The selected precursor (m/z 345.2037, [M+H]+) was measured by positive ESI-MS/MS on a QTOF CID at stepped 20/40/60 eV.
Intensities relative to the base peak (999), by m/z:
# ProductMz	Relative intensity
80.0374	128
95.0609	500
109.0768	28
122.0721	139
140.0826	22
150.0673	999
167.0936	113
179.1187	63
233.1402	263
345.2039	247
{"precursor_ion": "C17H25N6O2+", "fragments": "233.1402 C12H17N4O+; 150.0673 C7H8N3O+; 95.0609 C5H7N2+", "formula": "C17H24N6O2", "smiles": "CC(C)c1nc(C2(NC(=O)c3cnc(N(C)C)cn3)CCCC2)no1"}
